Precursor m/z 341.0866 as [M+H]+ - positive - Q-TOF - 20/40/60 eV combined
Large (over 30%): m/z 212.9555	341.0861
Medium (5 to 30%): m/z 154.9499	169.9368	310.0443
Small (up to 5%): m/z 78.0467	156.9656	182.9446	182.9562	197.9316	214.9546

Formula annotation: C15H21BrN2O2
Canonical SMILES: CNCC1CCCN(C(=O)c2ccc(Br)cc2OC)C1
Any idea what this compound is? {[1-(4-bromo-2-methoxybenzoyl)piperidin-3-yl]methyl}(methyl)amine
